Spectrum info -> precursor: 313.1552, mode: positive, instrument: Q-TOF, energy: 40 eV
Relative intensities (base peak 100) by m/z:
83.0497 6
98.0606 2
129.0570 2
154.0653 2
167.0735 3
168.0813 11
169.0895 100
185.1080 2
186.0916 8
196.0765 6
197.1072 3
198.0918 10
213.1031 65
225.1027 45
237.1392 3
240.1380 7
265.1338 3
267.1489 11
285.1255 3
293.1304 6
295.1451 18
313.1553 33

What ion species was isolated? [M+H]+. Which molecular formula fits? C18H20N2O3. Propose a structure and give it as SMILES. O=C(NCC1(O)CCOC1)c1cc(C2CC2)nc2ccccc12. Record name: 2-cyclopropyl-N-[(3-hydroxyoxolan-3-yl)methyl]quinoline-4-carboxamide.
